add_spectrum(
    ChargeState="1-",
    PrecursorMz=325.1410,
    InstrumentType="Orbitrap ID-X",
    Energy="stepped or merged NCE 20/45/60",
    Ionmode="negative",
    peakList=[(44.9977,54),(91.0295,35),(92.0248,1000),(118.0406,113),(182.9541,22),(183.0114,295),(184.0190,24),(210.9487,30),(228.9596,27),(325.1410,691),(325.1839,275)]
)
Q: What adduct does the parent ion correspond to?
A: [M-H]-
Q: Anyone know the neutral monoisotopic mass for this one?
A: 326.1491
Q: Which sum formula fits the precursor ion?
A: C16H17N6O2-
Q: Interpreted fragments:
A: 118.0406 C6H4N3-; 92.0248 C4H2N3-; 91.0295 C5H3N2-
Q: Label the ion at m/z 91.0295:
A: C5H3N2-
Q: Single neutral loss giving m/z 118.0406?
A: C10H13N3O2
Q: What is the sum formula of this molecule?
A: C16H18N6O2
Q: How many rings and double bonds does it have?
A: 11
Q: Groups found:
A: amide, imidazole, pyrazole
Q: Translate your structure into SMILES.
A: Cn1nc(C2CCCOC2)cc1NC(=O)c1nccn2ccnc12
